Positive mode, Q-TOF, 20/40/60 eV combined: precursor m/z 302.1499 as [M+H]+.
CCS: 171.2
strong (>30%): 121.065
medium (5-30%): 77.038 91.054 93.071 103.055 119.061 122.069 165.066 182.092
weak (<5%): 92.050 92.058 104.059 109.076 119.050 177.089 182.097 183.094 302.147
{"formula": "C16H19N3O3", "smiles": "O=C(NC1CCCc2occc21)c1c[nH]nc1C1CCOC1"}
